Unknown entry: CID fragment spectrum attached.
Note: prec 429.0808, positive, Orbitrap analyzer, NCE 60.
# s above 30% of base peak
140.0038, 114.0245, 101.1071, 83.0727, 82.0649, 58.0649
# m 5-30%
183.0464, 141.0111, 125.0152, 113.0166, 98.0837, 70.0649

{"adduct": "[M+H]+", "neutral_mass": "428.0744", "diagnostic_ions": "125.0152 = chlorobenzyl", "formula": "C17H21ClN4O3S2", "rdbe": "9", "groups": "amide, tertiary amine, aniline nitrogen, sulfonamide, benzene ring, piperazine, thiazole", "smiles": "Cc1c(Cl)cccc1S(=O)(=O)Nc1nc(CC(=O)N2CCN(C)CC2)cs1"}
